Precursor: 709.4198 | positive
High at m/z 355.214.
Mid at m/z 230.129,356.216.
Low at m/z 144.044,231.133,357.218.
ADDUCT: [2M+H]+
NEUTRAL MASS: 354.2056
FORMULA: C20H26N4O2
FRAGMENTS: 355.214 C20H27N4O2+; 230.129 C13H16N3O+
NAME: N-cyclohexyl-4-(1H-indole-5-carbonyl)piperazine-1-carboxamide
SMILES: O=C(NC1CCCCC1)N1CCN(C(=O)c2ccc3[nH]ccc3c2)CC1
INSTRUMENT: Bruker timsTOF Pro 2
COLLISION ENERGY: 20 eV
CCS: 276.1
